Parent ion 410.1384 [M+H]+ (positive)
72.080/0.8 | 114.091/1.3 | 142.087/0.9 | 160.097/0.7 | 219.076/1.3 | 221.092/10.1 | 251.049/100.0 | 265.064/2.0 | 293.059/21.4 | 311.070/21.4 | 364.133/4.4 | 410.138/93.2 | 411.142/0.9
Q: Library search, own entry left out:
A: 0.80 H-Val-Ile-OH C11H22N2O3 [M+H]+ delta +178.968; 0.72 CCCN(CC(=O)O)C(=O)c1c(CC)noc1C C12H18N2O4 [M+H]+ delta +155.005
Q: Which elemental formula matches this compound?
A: C18H23N3O6S
Q: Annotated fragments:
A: 364.133 C17H22N3O4S+; 293.059 C13H13N2O4S+; 251.049 C11H11N2O3S+; 221.092 C11H13N2O3+
Q: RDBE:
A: 9
Q: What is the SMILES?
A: COc1cc2[nH]c(CSCC(=O)NC(C(=O)O)C(C)C)nc(=O)c2cc1OC
Q: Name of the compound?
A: rac-(2S)-2-[[2-[(6,7-dimethoxy-4-oxo-3H-quinazolin-2-yl)methylsulfanyl]acetyl]amino]-3-methyl-butanoic acid
Q: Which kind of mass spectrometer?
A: Orbitrap ID-X
Q: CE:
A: NCE 20%
